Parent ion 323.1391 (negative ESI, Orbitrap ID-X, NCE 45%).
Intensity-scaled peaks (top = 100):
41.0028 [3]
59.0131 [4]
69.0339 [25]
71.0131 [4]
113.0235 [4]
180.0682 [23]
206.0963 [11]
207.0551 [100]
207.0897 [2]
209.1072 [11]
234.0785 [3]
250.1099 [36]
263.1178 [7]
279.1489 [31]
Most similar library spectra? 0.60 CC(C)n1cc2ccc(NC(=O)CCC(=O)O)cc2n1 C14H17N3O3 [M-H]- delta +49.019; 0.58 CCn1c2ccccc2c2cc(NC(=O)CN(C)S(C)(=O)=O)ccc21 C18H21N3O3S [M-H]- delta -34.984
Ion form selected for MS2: [M-H]-
Give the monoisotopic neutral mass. 324.1474
Formula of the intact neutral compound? C19H20N2O3
Major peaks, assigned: 279.1489 C18H19N2O-, 263.1178 C17H15N2O-, 250.1099 C16H14N2O-, 209.1072 C14H13N2-, 207.0551 C13H7N2O-, 113.0235 C5H5O3-, 69.0339 C4H5O-, 59.0131 C2H3O2-
Which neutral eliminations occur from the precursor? CO2 (carbon dioxide) to 279.1489, C2H4O2 (acetic acid) to 263.1178
Annotation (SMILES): CCn1c2ccccc2c2cc(NC(=O)CCCC(=O)O)ccc21
